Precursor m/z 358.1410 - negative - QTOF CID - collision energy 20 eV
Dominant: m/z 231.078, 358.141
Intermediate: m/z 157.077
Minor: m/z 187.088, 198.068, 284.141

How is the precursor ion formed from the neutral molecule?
[M-H]-
From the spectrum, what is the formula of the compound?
C18H21N3O5
PRECURSOR_FORMULA:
C18H20N3O5-
Best-matching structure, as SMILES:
COc1ccccc1-c1nn(C)cc1C(=O)N1CCOC(CC(=O)O)C1
